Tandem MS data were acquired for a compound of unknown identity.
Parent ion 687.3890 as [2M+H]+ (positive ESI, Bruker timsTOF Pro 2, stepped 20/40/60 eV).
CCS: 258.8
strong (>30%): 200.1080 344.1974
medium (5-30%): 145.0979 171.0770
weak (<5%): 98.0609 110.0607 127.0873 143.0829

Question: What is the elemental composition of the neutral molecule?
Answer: C19H25N3O3
Question: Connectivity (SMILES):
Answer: CC(C)(C)c1ccc2cc(C(=O)N3CCC(O)(C(N)=O)CC3)[nH]c2c1
